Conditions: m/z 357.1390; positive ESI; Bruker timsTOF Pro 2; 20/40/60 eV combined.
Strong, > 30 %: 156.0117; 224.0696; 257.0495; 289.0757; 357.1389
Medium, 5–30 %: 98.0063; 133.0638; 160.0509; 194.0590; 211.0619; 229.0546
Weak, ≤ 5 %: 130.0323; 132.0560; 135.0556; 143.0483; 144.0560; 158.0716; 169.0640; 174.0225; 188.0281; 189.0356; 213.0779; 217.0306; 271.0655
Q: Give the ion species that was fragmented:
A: [M+H]+
Q: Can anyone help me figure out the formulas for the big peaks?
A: 289.0757 C13H13N4O2S+, 257.0495 C12H9N4OS+, 156.0117 C6H6NO2S+
Q: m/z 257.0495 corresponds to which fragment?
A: C12H9N4OS+
Q: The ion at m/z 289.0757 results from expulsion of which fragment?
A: C5H8
Q: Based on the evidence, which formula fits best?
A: C18H20N4O2S
Q: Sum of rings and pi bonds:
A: 11
Q: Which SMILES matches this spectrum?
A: COCc1nc(C(=O)Nc2nc3ccccc3n2C2CCCC2)cs1
Q: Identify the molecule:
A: N-(1-cyclopentyl-1H-1,3-benzodiazol-2-yl)-2-(methoxymethyl)-1,3-thiazole-4-carboxamide
